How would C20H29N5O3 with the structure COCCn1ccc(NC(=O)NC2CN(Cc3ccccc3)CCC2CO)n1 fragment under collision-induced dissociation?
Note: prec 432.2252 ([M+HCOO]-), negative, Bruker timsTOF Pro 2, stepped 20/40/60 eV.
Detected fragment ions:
s, above 30% of base peak:
245.129 [C14H17N2O2-]
m, 5-30%:
200.108 [C13H14NO-] / 386.219 [C20H28N5O3-]
w, below 5%:
109.053 [C4H5N4-]
CCS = 220.3
